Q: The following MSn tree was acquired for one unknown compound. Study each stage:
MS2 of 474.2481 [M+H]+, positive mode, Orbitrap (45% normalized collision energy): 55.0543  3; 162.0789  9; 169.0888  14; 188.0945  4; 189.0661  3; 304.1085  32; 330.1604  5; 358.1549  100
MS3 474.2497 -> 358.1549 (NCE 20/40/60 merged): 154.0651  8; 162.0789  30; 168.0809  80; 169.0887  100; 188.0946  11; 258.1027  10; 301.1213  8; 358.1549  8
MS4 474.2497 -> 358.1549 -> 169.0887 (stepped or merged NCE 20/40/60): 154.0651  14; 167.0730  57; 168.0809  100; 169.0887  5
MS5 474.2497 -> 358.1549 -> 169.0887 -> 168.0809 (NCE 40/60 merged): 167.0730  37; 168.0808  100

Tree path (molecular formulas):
C27H32N5O3+ -(C5H12N2O)-> C22H20N3O2+ -(C10H9N2O2)-> C12H11N+ -(H)-> C12H10N+
formula: C27H31N5O3
smiles: COc1cc(C(=O)N2CCC(O)C(N)C2)cc2nc(-c3cc4ccccc4n3CC3CC3)n(C)c12
